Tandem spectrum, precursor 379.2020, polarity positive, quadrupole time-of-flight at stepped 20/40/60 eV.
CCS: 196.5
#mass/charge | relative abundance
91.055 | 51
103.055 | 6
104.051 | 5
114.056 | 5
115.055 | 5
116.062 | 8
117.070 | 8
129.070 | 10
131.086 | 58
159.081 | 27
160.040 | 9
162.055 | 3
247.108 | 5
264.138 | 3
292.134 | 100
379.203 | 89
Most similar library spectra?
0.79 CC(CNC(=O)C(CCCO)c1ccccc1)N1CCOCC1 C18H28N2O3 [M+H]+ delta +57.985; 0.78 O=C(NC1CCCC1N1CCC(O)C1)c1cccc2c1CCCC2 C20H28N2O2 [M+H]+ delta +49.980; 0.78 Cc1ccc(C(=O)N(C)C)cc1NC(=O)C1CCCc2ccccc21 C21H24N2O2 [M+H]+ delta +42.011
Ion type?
[M+H]+
What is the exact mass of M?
378.1943
Molecular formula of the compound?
C23H26N2O3
Which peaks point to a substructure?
91.055 = benzyl/tropylium
Compound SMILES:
Cc1c(NC(=O)C2(Cc3ccccc3)CC2)cccc1C(=O)N1CCOCC1
What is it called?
1-benzyl-N-[2-methyl-3-(morpholine-4-carbonyl)phenyl]cyclopropane-1-carboxamide
